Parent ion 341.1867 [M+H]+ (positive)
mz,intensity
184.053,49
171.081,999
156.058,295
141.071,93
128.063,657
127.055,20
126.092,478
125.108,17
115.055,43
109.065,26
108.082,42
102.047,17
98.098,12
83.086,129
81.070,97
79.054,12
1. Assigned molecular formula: C20H24N2O3
2. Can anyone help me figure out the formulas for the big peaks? 171.081 C12H11O+, 128.063 C10H8+, 126.092 C7H12NO+
3. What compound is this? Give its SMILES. COc1ccc2cccc(CC(=O)NC3CCCC(C(N)=O)C3)c2c1
4. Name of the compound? 3-[2-(7-methoxynaphthalen-1-yl)acetamido]cyclohexane-1-carboxamide
5. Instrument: Bruker timsTOF Pro 2
6. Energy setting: 60 eV
7. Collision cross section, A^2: 182.3
